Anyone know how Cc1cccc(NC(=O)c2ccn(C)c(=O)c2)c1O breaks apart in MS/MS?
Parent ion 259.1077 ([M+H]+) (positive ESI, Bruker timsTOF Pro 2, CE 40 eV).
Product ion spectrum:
strong (>30%): 241.0986 [C14H13N2O2+] 126.0561 109.0528 [C6H7NO+] 80.0496 [C5H6N+]
medium (5-30%): 213.1038 [C13H13N2O+] 202.0505 198.0793 [C12H10N2O+] 172.0773 136.0401 [C7H6NO2+] 134.0602 [C8H8NO+] 108.0441 [C6H6NO+] 107.0500 [C7H7O+] 78.0342 [C5H4N+] 77.0382 [C6H5+]
